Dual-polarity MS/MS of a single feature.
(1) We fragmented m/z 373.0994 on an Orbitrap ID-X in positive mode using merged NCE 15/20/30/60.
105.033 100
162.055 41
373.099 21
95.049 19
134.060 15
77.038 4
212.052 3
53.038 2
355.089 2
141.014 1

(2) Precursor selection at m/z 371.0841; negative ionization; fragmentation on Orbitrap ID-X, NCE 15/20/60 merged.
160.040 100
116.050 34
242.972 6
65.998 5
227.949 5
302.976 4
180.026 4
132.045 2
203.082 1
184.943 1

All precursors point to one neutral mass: 372.0921 from 373.0994 as [M+H]+; 372.0914 from 371.0841 as [M-H]-.
Give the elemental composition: C19H14F2N2O4. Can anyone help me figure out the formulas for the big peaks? from the [M+H]+ precursor, 162.055 C9H8NO2+, 134.060 C8H8NO+, 105.033 C7H5O+, 77.038 C6H5+. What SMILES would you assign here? O=C(CNC(=O)c1ccccc1)OCc1cc(-c2ccc(F)cc2F)on1.
